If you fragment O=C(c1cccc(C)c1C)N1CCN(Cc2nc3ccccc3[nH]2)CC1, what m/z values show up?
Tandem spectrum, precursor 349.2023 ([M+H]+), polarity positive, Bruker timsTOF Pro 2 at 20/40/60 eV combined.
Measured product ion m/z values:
Strong (over 30%): 105.071 / 133.066 / 349.203
Medium (5 to 30%): 131.061 / 219.150 / 231.150
Weak (up to 5%): 77.040 / 79.056 / 103.055
CCS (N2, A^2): 186.3
